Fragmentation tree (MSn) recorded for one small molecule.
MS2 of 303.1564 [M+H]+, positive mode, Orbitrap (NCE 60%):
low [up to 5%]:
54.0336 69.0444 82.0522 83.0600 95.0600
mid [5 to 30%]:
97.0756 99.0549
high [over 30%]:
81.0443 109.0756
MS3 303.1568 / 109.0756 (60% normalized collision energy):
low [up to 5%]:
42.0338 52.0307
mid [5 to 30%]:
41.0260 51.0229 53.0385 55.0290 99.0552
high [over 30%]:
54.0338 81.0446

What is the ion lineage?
C14H19N6O2+, minus C8H10N4O2 gives C6H9N2+
Write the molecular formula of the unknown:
C14H18N6O2
Elucidated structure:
CCn1nccc1CN(CCO)c1ncnc2onc(C)c12
